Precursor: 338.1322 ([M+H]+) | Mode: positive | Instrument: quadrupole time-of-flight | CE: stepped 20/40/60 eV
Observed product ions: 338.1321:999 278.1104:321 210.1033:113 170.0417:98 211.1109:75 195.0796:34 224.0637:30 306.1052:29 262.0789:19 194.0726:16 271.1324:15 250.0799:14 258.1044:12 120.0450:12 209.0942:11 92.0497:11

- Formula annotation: C16H17F2N3O3
- Report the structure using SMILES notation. COC(=O)C1CCc2nnc(-c3cccc(OC(F)F)c3)n2CC1
- Annotated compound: methyl 3-[3-(difluoromethoxy)phenyl]-5H,6H,7H,8H,9H-[1,2,4]triazolo[4,3-a]azepine-7-carboxylate
